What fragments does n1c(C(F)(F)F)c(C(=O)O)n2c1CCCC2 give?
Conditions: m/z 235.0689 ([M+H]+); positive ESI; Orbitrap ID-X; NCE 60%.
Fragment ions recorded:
- mid-size peaks, 5-30%: 80.0493, 189.0632 [C8H8F3N2+]
- big peaks, above 30% of base peak: 55.0541 [C4H7+], 93.9921 [C4NO2+], 169.0571 [C8H7F2N2+], 193.0218 [C6H4F3N2O2+]
